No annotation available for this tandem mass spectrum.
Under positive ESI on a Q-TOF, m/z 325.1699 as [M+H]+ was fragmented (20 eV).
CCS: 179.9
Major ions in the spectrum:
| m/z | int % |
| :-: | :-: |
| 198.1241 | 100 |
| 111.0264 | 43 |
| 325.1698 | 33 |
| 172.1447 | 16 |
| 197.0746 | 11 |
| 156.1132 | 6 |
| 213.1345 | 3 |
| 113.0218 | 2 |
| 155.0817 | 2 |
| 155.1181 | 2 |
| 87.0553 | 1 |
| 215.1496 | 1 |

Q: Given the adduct [M+H]+, what is the neutral mass? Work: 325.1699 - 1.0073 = 324.1626 Da.
Q: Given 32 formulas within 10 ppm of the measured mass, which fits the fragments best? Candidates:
C12H25FN4O3S -1.6 ppm, 94%
C15H24N4O2S +1.9 ppm, 99%
C12H20N8O3 -9.9 ppm, 71%
Going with C15H24N4O2S here - most fragments fit it, +1.9 ppm off, RDBE 6.
Fragment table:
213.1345 C9H17N4O2+, loss of C6H8S
198.1241 C9H16N3O2+, loss of C6H9NS
197.0746 C9H13N2OS+, loss of C6H12N2O
172.1447 C8H18N3O+, loss of C7H7NOS
156.1132 C7H14N3O+, loss of C8H11NOS
111.0264 C6H7S+, loss of C9H18N4O2
Our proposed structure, CC(=O)N1CCN(CCNC(=O)NCc2sccc2C)CC1, matches the formula C15H24N4O2S.
